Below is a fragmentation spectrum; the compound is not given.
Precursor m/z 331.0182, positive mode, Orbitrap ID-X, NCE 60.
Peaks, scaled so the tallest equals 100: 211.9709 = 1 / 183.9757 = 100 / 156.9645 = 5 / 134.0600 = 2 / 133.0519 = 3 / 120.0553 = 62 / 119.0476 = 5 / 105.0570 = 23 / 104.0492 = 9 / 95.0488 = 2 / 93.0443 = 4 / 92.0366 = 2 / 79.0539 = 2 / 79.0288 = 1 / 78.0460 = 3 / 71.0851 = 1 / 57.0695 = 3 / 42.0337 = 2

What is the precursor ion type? [M+H]+
Ion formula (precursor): C14H12BrN4O+
Fragment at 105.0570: C7H7N+
Elemental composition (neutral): C14H11BrN4O
Anyone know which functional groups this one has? amide, benzene ring, imidazole, aryl bromide
Putative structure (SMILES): Cc1ccc(NC(=O)c2ccc3nccn3n2)c(Br)c1
